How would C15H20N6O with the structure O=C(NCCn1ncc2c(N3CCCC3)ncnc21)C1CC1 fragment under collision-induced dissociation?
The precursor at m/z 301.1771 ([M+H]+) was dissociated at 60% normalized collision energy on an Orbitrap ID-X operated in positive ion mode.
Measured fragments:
mass/charge;Relative intensity;label
190.109;100;C9H12N5+
112.075;17;C6H10NO+
148.061;13;C6H6N5+
69.033;13;C4H5O+
216.124;7;C11H14N5+
188.093;3;C9H10N5+
233.151;2;C11H17N6+
